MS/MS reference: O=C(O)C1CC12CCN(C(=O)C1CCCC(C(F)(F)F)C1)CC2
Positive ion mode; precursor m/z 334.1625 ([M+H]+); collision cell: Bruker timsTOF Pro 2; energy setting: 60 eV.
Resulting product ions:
79.054:12 "C6H7+"
81.070:18 "C6H9+"
85.045:11 "C5H6F+"
91.055:42 "C7H7+"
103.036:14 "C5H5F2+"
109.045:64 "C7H6F+"
111.061:100 "C7H8F+"
131.067:63 "C7H9F2+"
